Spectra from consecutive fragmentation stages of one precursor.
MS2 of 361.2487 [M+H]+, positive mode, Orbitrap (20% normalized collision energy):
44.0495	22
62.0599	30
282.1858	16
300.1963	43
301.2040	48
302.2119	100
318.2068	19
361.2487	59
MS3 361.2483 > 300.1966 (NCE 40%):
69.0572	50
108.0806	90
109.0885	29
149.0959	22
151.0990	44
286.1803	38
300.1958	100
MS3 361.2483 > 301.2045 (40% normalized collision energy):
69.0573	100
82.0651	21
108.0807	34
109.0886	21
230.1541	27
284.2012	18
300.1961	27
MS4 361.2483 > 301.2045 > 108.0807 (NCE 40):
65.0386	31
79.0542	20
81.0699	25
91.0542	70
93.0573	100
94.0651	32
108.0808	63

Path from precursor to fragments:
C21H33N2O3+ -(C2H7NO)-> C19H26NO2+
C21H33N2O3+ -(C2H6NO)-> C19H27NO2+ -(C12H17O2)-> C7H10N+
FORMULA	C21H32N2O3
NAME	Istaroxime
SMILES	CC12CCC3C(CC(=O)C4CC(=NOCCN)CCC43C)C1CCC2=O
